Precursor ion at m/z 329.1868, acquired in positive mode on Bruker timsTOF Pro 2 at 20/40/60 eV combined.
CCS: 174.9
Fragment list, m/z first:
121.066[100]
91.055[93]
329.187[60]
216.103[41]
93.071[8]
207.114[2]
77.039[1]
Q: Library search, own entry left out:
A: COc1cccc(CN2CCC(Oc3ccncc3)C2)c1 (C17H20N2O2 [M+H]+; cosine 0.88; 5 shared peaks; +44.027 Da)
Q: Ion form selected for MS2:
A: [M+H]+
Q: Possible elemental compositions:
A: C16H31ClF2S (-2.4 ppm), C19H24N2O3 (+2.5 ppm), C17H21FN6 (-5.0 ppm); 39 CHNOPSFCl formulas within 10 ppm
Q: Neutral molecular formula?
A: C19H24N2O3
Q: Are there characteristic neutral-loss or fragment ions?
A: 91.055 = benzyl/tropylium
Q: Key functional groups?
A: methoxy; tertiary amine; benzene ring; pyridine; pyrrolidine
Q: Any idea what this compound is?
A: 3-{[(2S,4R)-4-methoxy-1-[(2-methoxyphenyl)methyl]pyrrolidin-2-yl]methoxy}pyridine
Q: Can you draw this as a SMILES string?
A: COC1CC(COc2cccnc2)N(Cc2ccccc2OC)C1
